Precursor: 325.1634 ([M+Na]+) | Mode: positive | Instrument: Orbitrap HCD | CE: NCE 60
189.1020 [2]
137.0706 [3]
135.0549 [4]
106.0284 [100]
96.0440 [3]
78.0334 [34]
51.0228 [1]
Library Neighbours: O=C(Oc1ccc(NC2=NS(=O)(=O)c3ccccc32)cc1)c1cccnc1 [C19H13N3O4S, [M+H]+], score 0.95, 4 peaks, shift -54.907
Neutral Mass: 302.1743
Candidate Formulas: C16H22N4O2 (-0.3 ppm), C16H30OS2 (+1.2 ppm), C11H25F3N4S (-3.4 ppm), C11H22F4N4O (+4.0 ppm), C9H19FN10O (+4.8 ppm); 11 CHNOPSFCl formulas within 5 ppm
Formula: C16H22N4O2
Precursor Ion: C16H22N4NaO2+
